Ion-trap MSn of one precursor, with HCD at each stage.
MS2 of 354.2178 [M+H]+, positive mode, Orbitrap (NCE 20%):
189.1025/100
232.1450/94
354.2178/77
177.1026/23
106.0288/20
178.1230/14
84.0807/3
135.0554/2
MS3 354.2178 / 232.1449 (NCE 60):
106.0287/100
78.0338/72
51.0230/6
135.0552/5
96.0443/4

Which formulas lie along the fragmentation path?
C21H28N3O2+, minus C8H10O gives C13H18N3O+
State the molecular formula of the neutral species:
C21H27N3O2
Structure, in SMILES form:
Cc1ccc(C)c(OCCNC2CCN(C(=O)c3ccncc3)CC2)c1
